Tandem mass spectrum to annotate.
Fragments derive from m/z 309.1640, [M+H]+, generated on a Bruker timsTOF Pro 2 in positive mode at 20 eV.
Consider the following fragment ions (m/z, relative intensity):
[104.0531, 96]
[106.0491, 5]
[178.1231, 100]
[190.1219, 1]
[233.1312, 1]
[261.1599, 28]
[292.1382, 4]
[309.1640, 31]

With [M+H]+ as the ion type, we get M = 309.1640 - 1.0073 = 308.1567.
26 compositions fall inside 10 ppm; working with C16H24N2O2S (+2.8 ppm; RDBE 6).
Major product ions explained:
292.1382 C16H22NO2S+, loss of ammonia (H3N)
261.1599 C15H21N2O2+, loss of methanethiol (CH4S)
178.1231 C11H16NO+, loss of C5H9NOS
104.0531 C4H10NS+, loss of C12H15NO2
Product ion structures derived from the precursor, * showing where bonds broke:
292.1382 *C(CCSC)C(=O)N1CCOC(Cc2ccccc2)C1
261.1599 *CCC(N)C(=O)N1CCOC(Cc2ccccc2)C1
178.1231 *N1CCOC(Cc2ccccc2)C1
104.0531 *C(N)CCSC
Verdict: CSCCC(N)C(=O)N1CCOC(Cc2ccccc2)C1 (formula C16H24N2O2S).
